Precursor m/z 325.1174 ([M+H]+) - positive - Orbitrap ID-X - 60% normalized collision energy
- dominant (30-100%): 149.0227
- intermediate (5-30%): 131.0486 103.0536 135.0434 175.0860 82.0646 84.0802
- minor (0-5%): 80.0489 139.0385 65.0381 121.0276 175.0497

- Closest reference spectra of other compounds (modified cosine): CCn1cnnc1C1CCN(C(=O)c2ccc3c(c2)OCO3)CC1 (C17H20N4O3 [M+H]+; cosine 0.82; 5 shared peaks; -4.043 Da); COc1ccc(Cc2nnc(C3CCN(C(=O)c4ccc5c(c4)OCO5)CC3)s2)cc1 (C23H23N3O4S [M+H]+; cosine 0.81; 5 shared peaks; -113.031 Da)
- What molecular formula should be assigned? C18H16N2O4
- Label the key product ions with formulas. 175.0860 C10H11N2O+; 121.0276 C7H5O2+; 84.0802 C5H10N+; 82.0646 C5H8N+; 65.0381 C5H5+
- Candidate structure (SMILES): N#Cc1c(N2CCCCC2)cc(-c2ccc3c(c2)OCO3)oc1=O
